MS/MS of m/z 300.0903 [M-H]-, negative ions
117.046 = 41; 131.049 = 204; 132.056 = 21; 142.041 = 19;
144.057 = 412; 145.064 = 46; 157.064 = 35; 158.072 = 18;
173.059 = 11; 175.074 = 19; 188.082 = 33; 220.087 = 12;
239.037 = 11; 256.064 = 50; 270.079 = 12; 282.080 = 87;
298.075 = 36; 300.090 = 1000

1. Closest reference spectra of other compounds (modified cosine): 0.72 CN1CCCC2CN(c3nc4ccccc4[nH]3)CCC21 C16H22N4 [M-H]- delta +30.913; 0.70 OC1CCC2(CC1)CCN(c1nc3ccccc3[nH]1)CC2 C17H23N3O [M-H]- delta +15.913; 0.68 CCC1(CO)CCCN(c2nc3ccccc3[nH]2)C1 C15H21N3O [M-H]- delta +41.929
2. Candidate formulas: C16H16ClN3O (-2.0 ppm), C11H16ClF4N3 (+2.3 ppm), C13H19NO5S (-2.7 ppm), C8H18Cl2FN7 (-3.0 ppm), C13H16FNO6 (+4.7 ppm); 16 CHNOPSFCl formulas within 5 ppm
3. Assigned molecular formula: C16H16ClN3O
4. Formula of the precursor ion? C16H15ClN3O-
5. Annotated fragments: 282.080 C16H13ClN3-, 144.057 C8H6N3-, 131.049 C7H5N3-
6. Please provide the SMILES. c1ccc(Cn2c(NCCO)nc3ccccc32)cc1Cl
7. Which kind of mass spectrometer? Orbitrap ID-X
8. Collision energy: stepped or merged NCE 20/30/60
